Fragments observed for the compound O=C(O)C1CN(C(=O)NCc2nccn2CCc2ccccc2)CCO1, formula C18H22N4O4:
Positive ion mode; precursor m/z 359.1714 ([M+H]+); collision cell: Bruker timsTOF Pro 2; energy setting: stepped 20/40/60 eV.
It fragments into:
strong (>30%): 359.172 228.114 185.108 105.071
medium (5-30%): 169.077 103.055 81.045 79.055 77.039
weak (<5%): 170.084
CCS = 179.8
